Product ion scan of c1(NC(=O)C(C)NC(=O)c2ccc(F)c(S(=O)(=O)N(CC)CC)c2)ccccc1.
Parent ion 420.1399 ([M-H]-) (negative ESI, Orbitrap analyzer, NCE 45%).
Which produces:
- DOMINANT, >30%: 92.0500, 189.0661
- INTERMEDIATE, 5-30%: 136.0432, 191.0380, 41.9981, 161.0712, 327.0816, 147.0483, 211.9815, 64.9697, 284.0621, 163.0435, 157.9833, 228.0694, 63.9619, 146.0609
